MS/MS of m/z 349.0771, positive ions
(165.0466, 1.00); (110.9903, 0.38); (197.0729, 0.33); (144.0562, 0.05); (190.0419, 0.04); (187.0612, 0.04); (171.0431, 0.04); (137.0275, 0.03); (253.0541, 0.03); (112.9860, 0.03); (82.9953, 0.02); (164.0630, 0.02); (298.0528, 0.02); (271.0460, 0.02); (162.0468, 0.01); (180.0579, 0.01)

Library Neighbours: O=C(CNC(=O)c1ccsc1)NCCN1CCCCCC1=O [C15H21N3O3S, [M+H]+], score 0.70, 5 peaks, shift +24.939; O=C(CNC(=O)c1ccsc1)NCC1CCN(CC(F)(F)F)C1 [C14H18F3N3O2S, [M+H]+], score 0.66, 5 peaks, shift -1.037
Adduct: [M+H]+
Candidate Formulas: C15H13FN4O3S (+1.7 ppm), C14H12N4O7 (-2.2 ppm), C9H18ClFN4O5S (+8.0 ppm); 118 CHNOPSFCl formulas within 10 ppm
Formula: C15H13FN4O3S
Smiles: COC(=O)Nc1cc(NCc2noc(-c3ccsc3)n2)ccc1F
Instrument: Bruker timsTOF Pro 2
Collision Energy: 40 eV
Ccs: 171.1
